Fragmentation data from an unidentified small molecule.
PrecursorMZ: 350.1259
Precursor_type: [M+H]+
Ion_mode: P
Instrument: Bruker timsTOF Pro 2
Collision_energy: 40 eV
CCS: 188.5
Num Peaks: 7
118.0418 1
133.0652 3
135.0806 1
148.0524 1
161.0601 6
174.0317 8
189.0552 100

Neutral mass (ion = [M+H]+): 350.1259 - 1.0073 = 349.1186 Da.
A 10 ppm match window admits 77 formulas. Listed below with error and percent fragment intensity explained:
C15H16FN5O4 0.0 ppm, 100%
C12H21Cl2N7O +0.5 ppm, 100%
C18H15N5O3 +3.2 ppm, 100%
Result: C18H15N5O3 (+3.2 ppm, RDBE 14). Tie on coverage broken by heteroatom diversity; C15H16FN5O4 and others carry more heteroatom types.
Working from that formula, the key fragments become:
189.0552 C11H9O3+, loss of C7H7N5
161.0601 C10H9O2+, loss of C8H7N5O
Pretty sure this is COc1ccc2oc(C)c(C(=O)Nc3cccc(-c4nnn[nH]4)c3)c2c1 - formula checks out as C18H15N5O3.
